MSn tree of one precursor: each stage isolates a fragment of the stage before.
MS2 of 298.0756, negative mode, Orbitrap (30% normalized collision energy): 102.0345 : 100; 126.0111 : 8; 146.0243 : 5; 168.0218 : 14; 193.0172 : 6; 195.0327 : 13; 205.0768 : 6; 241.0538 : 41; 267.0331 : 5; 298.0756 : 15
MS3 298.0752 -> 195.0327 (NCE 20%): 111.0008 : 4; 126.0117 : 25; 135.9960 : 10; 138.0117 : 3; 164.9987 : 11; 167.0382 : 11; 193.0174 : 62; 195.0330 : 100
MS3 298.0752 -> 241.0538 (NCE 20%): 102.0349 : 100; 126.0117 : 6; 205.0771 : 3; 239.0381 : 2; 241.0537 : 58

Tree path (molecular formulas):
C16H13ClN3O- -(C7H5N)-> C9H8ClN2O-
C16H13ClN3O- -(C2H3NO)-> C14H10ClN2-
1. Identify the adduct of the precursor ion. [M-H]-
2. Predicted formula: C16H14ClN3O
3. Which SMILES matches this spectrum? CNC(=O)c1cc(Cl)ccc1NCc1ccc(C#N)cc1
